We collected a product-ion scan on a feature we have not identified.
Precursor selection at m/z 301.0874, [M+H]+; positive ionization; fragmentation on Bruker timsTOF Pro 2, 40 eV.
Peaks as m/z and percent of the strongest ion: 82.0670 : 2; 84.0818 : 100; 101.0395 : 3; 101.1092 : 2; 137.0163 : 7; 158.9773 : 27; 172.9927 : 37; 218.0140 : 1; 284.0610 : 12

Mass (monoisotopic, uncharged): 300.0796
Which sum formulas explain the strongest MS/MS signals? 284.0610 C14H16Cl2NO+, 172.9927 C8H7Cl2+, 158.9773 C7H5Cl2+, 137.0163 C8H6Cl+, 84.0818 C5H10N+
Which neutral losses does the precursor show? H3N (ammonia) to 284.0610
Which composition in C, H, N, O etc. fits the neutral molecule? C14H18Cl2N2O
Calc. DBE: 6
Name: 3-(2,4-dichlorophenyl)-N-(piperidin-3-yl)propanamide
Any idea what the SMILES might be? O=C(CCc1ccc(Cl)cc1Cl)NC1CCCNC1
